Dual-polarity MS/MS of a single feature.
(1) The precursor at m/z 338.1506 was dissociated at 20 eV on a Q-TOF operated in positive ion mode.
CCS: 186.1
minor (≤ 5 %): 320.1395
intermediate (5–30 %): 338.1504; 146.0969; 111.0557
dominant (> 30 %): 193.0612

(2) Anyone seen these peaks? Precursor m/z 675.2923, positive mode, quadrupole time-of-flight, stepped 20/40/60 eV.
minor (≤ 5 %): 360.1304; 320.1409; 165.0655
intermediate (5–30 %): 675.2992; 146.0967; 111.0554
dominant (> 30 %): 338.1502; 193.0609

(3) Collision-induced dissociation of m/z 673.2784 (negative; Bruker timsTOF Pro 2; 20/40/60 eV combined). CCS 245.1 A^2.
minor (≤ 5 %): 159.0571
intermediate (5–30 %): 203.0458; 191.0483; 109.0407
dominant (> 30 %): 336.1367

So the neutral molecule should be 337.1433 from 338.1506 as [M+H]+, 337.1425 from 675.2923 as [2M+H]+, 337.1428 from 673.2784 as [2M-H]-.
1. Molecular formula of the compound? C19H19N3O3
2. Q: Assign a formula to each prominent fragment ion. from the [2M+H]+ precursor, 338.1502 C19H20N3O3+, 193.0609 C9H9N2O3+, 165.0655 C8H9N2O2+, 146.0967 C10H12N+, 111.0554 C5H7N2O+
3. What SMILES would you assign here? O=C(Nc1cnccc1O)C1CC(=O)N(c2ccc3c(c2)CCC3)C1
